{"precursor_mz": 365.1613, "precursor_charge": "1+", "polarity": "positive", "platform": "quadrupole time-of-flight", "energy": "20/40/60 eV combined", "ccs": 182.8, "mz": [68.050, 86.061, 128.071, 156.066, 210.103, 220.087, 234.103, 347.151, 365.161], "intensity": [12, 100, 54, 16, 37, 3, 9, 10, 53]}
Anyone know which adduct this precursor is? [M+H]+. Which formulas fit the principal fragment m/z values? 210.103 C13H12N3+; 128.071 C6H10NO2+; 86.061 C4H8NO+. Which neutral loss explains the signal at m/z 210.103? C7H9NO3. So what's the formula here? C20H20N4O3. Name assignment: (2R,4R)-1-acetyl-N-[2-(1H-1,3-benzodiazol-2-yl)phenyl]-4-hydroxypyrrolidine-2-carboxamide. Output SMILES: CC(=O)N1CC(O)CC1C(=O)Nc1ccccc1-c1nc2ccccc2[nH]1.
